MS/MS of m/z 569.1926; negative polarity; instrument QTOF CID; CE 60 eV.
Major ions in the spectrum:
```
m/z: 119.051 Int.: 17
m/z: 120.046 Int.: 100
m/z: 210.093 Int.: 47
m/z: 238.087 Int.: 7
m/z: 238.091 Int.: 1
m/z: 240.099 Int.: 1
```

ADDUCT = [2M-H]-
FORMULA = C16H15NO4
PRECURSOR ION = C32H29N2O8-
FRAGMENTS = 210.093 C14H12NO-; 120.046 C7H6NO-; 119.051 C8H7O-
SMILES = COc1ccc(CNC(=O)c2ccccc2)cc1C(=O)O
